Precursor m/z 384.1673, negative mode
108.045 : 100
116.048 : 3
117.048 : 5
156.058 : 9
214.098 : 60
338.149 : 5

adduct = [M+HCOO]-
formula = C18H21N5O2
smiles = Cc1cc(N2CCCC(O)(Cc3nc(C4CC4)no3)C2)c(C#N)cn1
instrument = Bruker timsTOF Pro 2
collision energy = 40 eV
ccs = 193.7
